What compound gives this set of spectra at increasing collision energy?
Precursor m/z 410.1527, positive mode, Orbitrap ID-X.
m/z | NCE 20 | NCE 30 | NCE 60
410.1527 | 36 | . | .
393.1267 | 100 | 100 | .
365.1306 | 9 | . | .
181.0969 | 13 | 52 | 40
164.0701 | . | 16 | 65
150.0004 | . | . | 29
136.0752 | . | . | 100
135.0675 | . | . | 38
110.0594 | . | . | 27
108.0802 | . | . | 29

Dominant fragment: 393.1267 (C22H21N2O3S+) at low energy, 136.0752 (C8H10NO+) at high energy.
{"adduct": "[M+H]+", "fragments": "393.1267 C22H21N2O3S+; 181.0969 C9H13N2O2+; 164.0701 C9H10NO2+; 150.0004 C7H4NOS+; 136.0752 C8H10NO+; 135.0675 C8H9NO+; 110.0594 C6H8NO+; 108.0802 C7H10N+", "formula": "C22H23N3O3S", "smiles": "NC(=O)C1CCN(C2CC(=O)N(c3ccccc3Sc3ccccc3)C2=O)CC1"}
